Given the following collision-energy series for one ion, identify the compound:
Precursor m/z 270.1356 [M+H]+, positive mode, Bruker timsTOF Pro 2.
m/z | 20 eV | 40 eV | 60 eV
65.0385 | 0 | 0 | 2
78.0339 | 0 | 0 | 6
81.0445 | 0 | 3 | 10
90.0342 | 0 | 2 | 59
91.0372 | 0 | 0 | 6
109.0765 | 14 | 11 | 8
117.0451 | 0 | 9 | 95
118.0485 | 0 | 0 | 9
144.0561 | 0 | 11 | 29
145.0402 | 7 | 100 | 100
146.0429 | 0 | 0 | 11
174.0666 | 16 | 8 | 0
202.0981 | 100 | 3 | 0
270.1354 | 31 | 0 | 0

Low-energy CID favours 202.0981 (C11H12N3O+), whereas high-energy CID favours 145.0402 (C8H5N2O+).
Q: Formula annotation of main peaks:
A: 202.0981 C11H12N3O+, 174.0666 C9H8N3O+, 145.0402 C8H5N2O+, 144.0561 C8H6N3+, 117.0451 C7H5N2+, 109.0765 C6H9N2+, 90.0342 C6H4N+
Q: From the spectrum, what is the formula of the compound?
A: C14H15N5O
Q: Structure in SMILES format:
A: O=C(NCCCn1cccn1)c1cn2ccccc2n1
Q: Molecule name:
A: N-[3-(1H-pyrazol-1-yl)propyl]imidazo[1,2-a]pyridine-2-carboxamide
